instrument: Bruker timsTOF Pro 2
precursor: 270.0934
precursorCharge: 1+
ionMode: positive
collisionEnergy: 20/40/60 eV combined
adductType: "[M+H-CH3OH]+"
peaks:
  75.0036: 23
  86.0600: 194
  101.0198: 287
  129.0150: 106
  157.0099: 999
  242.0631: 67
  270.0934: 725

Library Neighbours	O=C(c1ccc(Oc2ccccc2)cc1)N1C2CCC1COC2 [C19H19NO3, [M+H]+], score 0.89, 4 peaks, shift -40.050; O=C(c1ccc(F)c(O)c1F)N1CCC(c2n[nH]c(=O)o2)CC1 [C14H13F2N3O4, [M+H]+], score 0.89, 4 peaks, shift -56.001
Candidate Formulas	C14H17F2NO4 (-0.8 ppm), C10H16FN7OS (+0.8 ppm), C17H19NO2S (-4.4 ppm), C11H18F3NO5 (-4.5 ppm), C12H22F3NS2 (-7.4 ppm); 39 CHNOPSFCl formulas within 10 ppm
Formula	C14H17F2NO4
Precursor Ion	C13H14F2NO3+
Smiles	COCCC1COCCN1C(=O)c1ccc(O)c(F)c1F
Name	2,3-difluoro-4-[3-(2-methoxyethyl)morpholine-4-carbonyl]phenol
